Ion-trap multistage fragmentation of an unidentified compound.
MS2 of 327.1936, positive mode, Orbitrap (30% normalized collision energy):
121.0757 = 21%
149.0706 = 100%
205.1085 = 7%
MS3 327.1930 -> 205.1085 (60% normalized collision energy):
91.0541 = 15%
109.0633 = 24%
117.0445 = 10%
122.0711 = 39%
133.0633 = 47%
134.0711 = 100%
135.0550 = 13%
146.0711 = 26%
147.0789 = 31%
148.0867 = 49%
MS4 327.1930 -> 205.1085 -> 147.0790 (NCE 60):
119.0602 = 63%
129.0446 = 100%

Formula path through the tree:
C17H23N6O+ -(C7H10N2)-> C10H13N4O+ -(C2H4NO)-> C8H9N3+
{"adduct": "[M+H]+", "formula": "C17H22N6O", "smiles": "c1cc(C2CCCN(C(=O)c3cnn(C)c3C3CC3)C2)nc(N)n1"}
